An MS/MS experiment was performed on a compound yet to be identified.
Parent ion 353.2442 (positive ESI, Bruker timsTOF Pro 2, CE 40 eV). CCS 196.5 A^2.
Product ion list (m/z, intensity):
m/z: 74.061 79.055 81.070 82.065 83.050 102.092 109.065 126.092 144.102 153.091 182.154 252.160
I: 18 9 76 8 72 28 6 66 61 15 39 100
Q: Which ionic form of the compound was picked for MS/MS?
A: [M+H]+
Q: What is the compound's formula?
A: C19H32N2O4
Q: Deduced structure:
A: CC(C)(C)C(=O)NC1CCC(C(=O)N2CCOC3(CCOC3)C2)CC1
